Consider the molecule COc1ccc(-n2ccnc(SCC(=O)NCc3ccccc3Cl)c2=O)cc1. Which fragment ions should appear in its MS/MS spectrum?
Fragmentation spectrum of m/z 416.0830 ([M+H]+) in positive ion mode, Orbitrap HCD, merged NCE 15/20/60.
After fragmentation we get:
156.068 (Intensität 7) | 160.075 (Intensität 5) | 172.063 (Intensität 14) | 186.078 (Intensität 3) | 187.086 (Intensität 21)
219.059 (Intensität 5) | 247.053 (Intensität 30) | 275.048 (Intensität 100)
